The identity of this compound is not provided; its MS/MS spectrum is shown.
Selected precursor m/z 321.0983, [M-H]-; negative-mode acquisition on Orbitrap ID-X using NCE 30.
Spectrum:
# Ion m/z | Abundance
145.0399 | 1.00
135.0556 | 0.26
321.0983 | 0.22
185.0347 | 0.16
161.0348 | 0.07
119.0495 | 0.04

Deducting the [M-H]- adduct from the precursor gives 321.0983 + 1.0073 = 322.1056 Da.
Searched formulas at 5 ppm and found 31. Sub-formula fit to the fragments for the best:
C11H15N8O2P +0.1 ppm, 100%
C10H11FN10O2 +1.6 ppm, 100%
C17H14N4O3 -3.1 ppm, 100%
Coverage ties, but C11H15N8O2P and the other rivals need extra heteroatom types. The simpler C17H14N4O3 is right (-3.1 ppm; RDBE 13).
Annotated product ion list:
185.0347 C10H5N2O2-, loss of C7H8N2O
161.0348 C8H5N2O2-, loss of C9H8N2O
145.0399 C8H5N2O-, loss of C9H8N2O2
135.0556 C7H7N2O-, loss of C10H6N2O2
The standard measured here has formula C17H14N4O3 and structure O=C(Cn1cnc2ccccc2c1=O)NNC(=O)c1ccccc1.
